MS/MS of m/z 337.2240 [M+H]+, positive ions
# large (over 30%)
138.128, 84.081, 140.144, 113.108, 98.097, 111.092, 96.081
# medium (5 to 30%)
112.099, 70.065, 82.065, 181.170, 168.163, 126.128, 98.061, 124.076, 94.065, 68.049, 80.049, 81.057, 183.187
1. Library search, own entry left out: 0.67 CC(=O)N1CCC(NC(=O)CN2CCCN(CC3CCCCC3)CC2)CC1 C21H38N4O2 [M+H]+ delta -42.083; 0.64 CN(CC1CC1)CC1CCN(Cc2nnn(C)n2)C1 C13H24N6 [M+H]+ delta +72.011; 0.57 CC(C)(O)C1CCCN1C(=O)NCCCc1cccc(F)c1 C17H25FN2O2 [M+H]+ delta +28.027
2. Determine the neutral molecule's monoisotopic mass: 336.2161
3. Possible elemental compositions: C10H28N10OS (-0.3 ppm), C17H28N4O3 (+1.7 ppm), C11H29N8O2P (+4.8 ppm), C16H32O7 (+5.7 ppm), C12H26F2N8O (-9.0 ppm); 19 CHNOPSFCl formulas within 10 ppm
4. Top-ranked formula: C17H28N4O3
5. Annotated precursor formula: C17H29N4O3+
6. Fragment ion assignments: 140.144 C9H18N+, 138.128 C9H16N+, 113.108 C6H13N2+, 112.099 C6H12N2+, 111.092 C6H11N2+, 98.097 C6H12N+, 96.081 C6H10N+, 84.081 C5H10N+
7. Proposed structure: c1(NC(=O)CN(C)C2CCCN(CC(C)(C)C)C2=O)cc(C)on1
8. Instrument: Bruker timsTOF Pro 2
9. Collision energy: 60 eV
10. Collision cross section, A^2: 184.9
